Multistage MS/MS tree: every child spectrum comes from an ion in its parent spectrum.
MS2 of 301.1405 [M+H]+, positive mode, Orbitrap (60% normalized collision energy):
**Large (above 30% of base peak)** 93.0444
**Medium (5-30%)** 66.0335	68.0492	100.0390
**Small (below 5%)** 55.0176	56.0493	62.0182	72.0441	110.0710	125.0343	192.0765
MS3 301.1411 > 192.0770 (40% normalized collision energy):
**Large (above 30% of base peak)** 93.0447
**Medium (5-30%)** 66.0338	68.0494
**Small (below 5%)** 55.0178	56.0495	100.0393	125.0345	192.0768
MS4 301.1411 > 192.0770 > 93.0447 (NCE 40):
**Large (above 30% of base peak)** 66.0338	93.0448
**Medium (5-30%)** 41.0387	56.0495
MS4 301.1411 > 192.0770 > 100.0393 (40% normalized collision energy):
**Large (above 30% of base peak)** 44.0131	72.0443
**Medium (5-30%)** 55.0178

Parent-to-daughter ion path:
C14H17N6O2+ -(C5H7N3)-> C9H10N3O2+ -(C4H5NO2)-> C5H5N2+
C14H17N6O2+ -(C5H7N3)-> C9H10N3O2+ -(C5H4N2)-> C4H6NO2+
Formula	C14H16N6O2
Smiles	O=C(CCC(=O)NN=Cc1ccc[nH]1)NN=Cc1ccc[nH]1
